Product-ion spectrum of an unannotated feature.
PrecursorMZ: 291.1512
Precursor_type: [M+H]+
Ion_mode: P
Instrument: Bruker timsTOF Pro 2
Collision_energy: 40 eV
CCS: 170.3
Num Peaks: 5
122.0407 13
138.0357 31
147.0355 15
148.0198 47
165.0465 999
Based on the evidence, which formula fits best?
C16H19FN2O2
Please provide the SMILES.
O=c1c2ccc(F)cc2ncn1CC(O)CC1CCCC1
Compound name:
3-(3-cyclopentyl-2-hydroxypropyl)-7-fluoro-3,4-dihydroquinazolin-4-one
